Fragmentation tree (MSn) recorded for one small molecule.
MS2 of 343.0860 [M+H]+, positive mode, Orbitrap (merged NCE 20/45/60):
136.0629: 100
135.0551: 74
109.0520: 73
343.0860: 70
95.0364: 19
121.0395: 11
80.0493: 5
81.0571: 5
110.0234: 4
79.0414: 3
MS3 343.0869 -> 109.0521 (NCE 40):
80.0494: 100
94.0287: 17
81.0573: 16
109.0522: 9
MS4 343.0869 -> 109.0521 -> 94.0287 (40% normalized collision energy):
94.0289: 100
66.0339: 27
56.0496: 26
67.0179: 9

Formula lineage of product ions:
C16H15N4O3S+ -(C10H8N3O2S)-> C6H7NO+ -(CH3)-> C5H4NO+
Formula: C16H14N4O3S
Proposed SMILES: O=S(=O)(c1cnn(-c2ccccc2)c1)N1CCOc2ccncc21
